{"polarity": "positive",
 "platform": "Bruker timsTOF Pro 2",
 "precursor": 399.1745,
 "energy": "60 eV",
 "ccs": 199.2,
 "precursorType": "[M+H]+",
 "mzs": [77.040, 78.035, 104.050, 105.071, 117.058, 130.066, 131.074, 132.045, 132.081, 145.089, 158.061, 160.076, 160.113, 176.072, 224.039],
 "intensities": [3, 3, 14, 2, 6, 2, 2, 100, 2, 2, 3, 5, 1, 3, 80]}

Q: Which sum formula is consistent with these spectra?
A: C22H26N2O3S
Q: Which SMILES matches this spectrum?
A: CC(C)(C)C1CN(C(=O)c2ccc(N3CCCS3(=O)=O)cc2)c2ccccc21
Q: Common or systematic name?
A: 2-[4-(3-tert-butyl-2,3-dihydro-1H-indole-1-carbonyl)phenyl]-1lambda6,2-thiazolidine-1,1-dione
